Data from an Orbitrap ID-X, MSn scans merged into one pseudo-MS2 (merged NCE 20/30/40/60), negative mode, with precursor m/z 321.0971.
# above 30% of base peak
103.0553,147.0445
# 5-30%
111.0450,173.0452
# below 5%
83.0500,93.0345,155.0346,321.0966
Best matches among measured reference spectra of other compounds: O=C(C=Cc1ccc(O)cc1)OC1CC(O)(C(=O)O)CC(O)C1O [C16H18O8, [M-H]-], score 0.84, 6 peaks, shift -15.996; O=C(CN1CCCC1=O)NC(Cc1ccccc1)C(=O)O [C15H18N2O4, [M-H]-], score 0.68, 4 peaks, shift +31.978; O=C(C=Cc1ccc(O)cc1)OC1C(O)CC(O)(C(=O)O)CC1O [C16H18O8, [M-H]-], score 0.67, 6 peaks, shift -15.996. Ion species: [M-H]-. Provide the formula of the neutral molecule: C16H18O7. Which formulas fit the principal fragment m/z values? 173.0452 C7H9O5-, 147.0445 C9H7O2-, 111.0450 C6H7O2-, 103.0553 C8H7-, 93.0345 C6H5O-. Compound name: 5-O-Cinnamoylquinic acid. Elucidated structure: O=C(C=Cc1ccccc1)OC1CC(O)(C(=O)O)CC(O)C1O.
